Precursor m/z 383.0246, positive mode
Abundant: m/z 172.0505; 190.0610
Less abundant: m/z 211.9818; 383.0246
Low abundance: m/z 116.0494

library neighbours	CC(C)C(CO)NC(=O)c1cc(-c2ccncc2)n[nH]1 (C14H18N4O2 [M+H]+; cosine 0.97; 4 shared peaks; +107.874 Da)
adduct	[M+H]+
formula	C16H11BrN6O
rdbe	14
smiles	c1(-c2cccnc2)cc(C(=O)Nc2n[nH]c3cc(Br)ccc23)[nH]n1
instrument	Orbitrap ID-X
collision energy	NCE 30%
